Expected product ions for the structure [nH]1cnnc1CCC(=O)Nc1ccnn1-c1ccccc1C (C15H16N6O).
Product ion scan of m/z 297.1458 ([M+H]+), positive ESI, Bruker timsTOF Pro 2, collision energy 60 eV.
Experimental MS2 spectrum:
ProductMz|rel. int.
77.0389|10
91.0547|15
93.0707|11
96.0560|62
103.0547|14
104.0502|8
106.0656|12
117.0574|8
118.0647|7
119.0609|8
120.0813|52
124.0508|7
130.0657|37
131.0650|18
132.0687|100
142.0528|10
146.0837|8
147.0918|14
159.0786|7
174.1033|6
CCS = 164.7
